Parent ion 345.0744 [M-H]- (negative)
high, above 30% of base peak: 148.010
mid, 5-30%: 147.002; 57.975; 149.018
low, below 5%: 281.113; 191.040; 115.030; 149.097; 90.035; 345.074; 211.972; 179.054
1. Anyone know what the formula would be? C17H18N2O2S2
2. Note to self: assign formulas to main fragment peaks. 149.018 C7H5N2S-, 148.010 C7H4N2S-, 147.002 C7H3N2S-
3. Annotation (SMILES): Cc1cc(C)c(C)c(S(=O)(=O)Nc2ccc3ncsc3c2)c1C
4. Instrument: Orbitrap ID-X
5. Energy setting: NCE 60%
